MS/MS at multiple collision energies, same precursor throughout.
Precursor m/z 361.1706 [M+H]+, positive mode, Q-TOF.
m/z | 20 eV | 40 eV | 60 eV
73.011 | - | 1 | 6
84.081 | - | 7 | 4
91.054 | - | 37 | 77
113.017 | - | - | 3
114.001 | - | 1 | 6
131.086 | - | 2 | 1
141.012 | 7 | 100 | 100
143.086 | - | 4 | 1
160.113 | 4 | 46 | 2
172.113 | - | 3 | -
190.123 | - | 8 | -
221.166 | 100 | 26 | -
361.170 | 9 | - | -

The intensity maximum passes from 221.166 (C13H21N2O+) at low energy to 141.012 (C5H5N2OS+) at high energy.
What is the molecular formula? C18H24N4O2S. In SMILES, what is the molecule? Cc1cnc(NC(=O)N(C)CC2(O)CCN(Cc3ccccc3)C2)s1.
